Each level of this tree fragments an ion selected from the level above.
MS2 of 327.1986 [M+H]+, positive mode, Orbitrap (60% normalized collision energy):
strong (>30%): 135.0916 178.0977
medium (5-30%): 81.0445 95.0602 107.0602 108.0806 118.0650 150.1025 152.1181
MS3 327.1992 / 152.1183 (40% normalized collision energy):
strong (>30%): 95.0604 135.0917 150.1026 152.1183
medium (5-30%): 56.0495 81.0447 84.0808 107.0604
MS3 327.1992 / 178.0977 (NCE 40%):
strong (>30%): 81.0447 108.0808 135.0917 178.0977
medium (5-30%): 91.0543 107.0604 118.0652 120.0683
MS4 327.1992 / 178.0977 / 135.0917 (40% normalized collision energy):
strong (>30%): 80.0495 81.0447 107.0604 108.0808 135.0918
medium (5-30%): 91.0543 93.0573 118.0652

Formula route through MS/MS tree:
C16H25F2N4O+, minus C8H11F2NO gives C8H14N3+
C16H25F2N4O+, minus C7H13F2N gives C9H12N3O+, minus CHNO gives C8H11N2+
formula: C16H24F2N4O
smiles: C(=O)(NCC1CCCCC1(F)F)N1CCC(c2cnc[nH]2)CC1
